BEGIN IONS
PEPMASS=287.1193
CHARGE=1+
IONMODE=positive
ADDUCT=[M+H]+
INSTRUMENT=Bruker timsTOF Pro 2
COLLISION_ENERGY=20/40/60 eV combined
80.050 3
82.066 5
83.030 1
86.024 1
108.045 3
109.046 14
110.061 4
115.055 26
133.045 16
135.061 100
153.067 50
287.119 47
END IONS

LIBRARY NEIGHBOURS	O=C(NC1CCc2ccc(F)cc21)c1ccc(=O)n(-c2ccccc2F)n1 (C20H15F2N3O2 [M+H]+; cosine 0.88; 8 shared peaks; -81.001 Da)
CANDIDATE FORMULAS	C17H19O2P (-0.8 ppm), C16H15FN2O2 (+0.9 ppm), C9H23N2O4PS (+1.4 ppm), C14H20FO3P (-4.8 ppm), C10H17F3N2O4 (-7.1 ppm); 32 CHNOPSFCl formulas within 10 ppm
FORMULA	C16H15FN2O2
FRAGMENTS	153.067 C7H9N2O2+, 135.061 C9H8F+, 133.045 C9H6F+, 109.046 C7H6F+, 82.066 C5H8N+
NAME	3-cyclopropyl-N-(5-fluoro-2,3-dihydro-1H-inden-1-yl)-1,2-oxazole-5-carboxamide
SMILES	O=C(NC1CCc2cc(F)ccc21)c1cc(C2CC2)no1
